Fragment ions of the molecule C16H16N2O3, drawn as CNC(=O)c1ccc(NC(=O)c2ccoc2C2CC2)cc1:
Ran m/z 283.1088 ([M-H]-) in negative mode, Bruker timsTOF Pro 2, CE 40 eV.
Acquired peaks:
strong (>30%): 92.051 149.072
medium (5-30%): 79.019 107.050 118.030
weak (<5%): 77.041 175.051
